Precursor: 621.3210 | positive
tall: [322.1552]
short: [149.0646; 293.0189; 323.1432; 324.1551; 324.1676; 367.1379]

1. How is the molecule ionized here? [2M+Na]+
2. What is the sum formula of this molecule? C14H25N3O2S
3. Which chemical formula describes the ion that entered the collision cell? C28H50N6NaO4S2+
4. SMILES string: Cc1ncc(CNC(=O)NCC(C)(C)C(O)C(C)C)s1
5. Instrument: Bruker timsTOF Pro 2
6. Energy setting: 20/40/60 eV combined
7. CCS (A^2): 238.2
